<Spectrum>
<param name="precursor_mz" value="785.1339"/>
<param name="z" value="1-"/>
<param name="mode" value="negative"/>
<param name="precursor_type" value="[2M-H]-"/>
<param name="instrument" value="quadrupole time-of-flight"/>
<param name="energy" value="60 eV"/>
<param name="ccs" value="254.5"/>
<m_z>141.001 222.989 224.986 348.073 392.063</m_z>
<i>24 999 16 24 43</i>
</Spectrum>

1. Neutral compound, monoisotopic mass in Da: 393.0705
2. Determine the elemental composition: C18H19NO5S2
3. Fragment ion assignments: 392.063 C18H18NO5S2-, 222.989 C10H7O2S2-
4. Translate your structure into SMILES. CC1C(C(=O)O)CCCN1C(=O)c1ccc(S(=O)(=O)c2ccccc2)s1
